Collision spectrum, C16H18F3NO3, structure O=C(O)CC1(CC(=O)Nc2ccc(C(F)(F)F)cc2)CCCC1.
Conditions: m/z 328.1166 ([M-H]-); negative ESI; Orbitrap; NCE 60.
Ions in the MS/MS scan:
123.081:140[C8H11O-] 160.037:999[C7H5F3N-] 284.126:197[C15H17F3NO-]
